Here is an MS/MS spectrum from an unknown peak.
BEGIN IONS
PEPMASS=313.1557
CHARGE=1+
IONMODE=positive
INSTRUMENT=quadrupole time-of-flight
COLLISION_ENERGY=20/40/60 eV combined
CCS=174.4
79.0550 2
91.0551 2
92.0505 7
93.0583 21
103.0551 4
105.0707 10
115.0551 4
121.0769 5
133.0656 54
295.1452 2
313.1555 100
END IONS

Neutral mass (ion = [M+H]+): 313.1557 - 1.0073 = 312.1484 Da.
Candidate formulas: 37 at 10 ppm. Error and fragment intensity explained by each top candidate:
C11H20N8OS +1.1 ppm, 100%
C18H20N2O3 +3.3 ppm, 100%
C13H21ClN6O +6.0 ppm, 100%
C12H21N6O2P +6.6 ppm, 100%
C11H17FN8O2 +8.2 ppm, 100%
Rather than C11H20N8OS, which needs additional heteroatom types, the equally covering C18H20N2O3 is selected (+3.3 ppm, RDBE 10).
What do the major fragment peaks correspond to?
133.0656 C9H9O+, loss of C9H12N2O2
121.0769 C7H9N2+, loss of C11H12O3
115.0551 C9H7+, loss of C9H14N2O3
105.0707 C8H9+, loss of C10H12N2O3
103.0551 C8H7+, loss of C10H14N2O3
93.0583 C6H7N+, loss of C12H14NO3
92.0505 C6H6N+, loss of C12H15NO3
Bond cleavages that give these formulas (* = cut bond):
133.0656 *C1OCCc2ccccc21
121.0769 *CN(*)Cc1cccnc1
105.0707 *CCc1ccccc1*
103.0551 *CCc1ccccc1*
Conclusion: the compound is O=C(C1OCCc2ccccc21)N(CCO)Cc1cccnc1, formula C18H20N2O3.
Isomeric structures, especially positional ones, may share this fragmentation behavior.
